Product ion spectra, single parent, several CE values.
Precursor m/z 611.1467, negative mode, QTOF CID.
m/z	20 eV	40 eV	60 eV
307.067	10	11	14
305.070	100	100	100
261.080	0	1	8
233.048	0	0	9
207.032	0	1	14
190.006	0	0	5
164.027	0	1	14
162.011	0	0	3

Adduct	[2M-H]-
Formula	C15H15ClN2O3
Smiles	O=C(Cc1c[nH]c2ccc(Cl)cc12)NC1CC(C(=O)O)C1
